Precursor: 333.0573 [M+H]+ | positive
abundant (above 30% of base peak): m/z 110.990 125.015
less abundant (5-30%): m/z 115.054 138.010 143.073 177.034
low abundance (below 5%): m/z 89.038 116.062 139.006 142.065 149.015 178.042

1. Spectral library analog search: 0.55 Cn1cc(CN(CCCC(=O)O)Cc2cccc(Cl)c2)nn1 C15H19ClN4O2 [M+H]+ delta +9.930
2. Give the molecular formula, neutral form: C15H13ClN4OS
3. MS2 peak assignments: 125.015 C7H6Cl+; 110.990 C5H3OS+
4. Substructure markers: 125.015 = chlorobenzyl
5. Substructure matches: amide; benzene ring; thiophene; aryl chloride
6. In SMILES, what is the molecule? O=C(NCc1cn(Cc2ccccc2Cl)nn1)c1cccs1
7. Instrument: Orbitrap ID-X
8. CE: NCE 60
